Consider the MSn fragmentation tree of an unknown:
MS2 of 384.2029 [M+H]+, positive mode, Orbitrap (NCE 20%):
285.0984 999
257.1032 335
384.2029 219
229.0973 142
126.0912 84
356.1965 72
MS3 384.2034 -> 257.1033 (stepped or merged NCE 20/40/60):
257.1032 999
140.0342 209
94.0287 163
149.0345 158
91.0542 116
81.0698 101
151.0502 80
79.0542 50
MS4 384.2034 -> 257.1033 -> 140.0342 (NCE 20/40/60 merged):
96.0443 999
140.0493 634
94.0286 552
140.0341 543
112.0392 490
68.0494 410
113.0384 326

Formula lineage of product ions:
C20H26N5O3+ -(C7H13NO)-> C13H13N4O2+
{"formula": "C20H25N5O3", "smiles": "CC1CCCN(C(=O)C(Cc2cn(-c3cncc(C(=O)O)c3)nn2)C2CC2)C1"}
